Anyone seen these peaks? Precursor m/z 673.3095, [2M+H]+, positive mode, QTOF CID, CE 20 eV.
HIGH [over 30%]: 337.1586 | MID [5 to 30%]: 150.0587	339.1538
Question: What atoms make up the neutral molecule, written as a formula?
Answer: C17H24N2O3S
Question: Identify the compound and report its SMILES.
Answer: O=C(NCC1CC(c2ccccc2)C1)NC1CCCS(=O)(=O)C1
Question: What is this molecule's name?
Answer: 1-(1,1-dioxo-1lambda6-thian-3-yl)-3-[(3-phenylcyclobutyl)methyl]urea
